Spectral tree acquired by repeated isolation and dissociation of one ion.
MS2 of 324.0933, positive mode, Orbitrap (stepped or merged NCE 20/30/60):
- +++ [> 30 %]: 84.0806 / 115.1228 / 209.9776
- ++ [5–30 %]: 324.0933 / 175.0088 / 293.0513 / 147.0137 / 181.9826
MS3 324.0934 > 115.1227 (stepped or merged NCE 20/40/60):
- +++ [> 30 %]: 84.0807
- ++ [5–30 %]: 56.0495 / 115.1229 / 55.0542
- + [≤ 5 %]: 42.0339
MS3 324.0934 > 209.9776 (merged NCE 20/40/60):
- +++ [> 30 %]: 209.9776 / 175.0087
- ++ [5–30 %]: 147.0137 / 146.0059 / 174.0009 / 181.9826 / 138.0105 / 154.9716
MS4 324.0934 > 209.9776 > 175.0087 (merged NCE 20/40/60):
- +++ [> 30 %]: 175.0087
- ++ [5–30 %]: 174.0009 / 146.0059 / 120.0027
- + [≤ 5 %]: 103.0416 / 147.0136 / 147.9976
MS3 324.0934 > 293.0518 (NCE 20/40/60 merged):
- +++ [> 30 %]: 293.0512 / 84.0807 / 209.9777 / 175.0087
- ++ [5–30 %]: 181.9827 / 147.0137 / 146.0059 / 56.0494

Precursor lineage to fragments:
C15H19ClN3OS+ -(C9H4ClNOS)-> C6H15N2+
C15H19ClN3OS+ -(C6H14N2)-> C9H5ClNOS+ -(Cl)-> C9H5NOS+
C15H19ClN3OS+ -(CH5N)-> C14H14ClN2OS+
Q: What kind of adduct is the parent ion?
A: [M+H]+
Q: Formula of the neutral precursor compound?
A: C15H18ClN3OS
Q: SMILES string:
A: CNC1CCCN(C(=O)c2c[nH]cc2-c2ccc(Cl)s2)C1
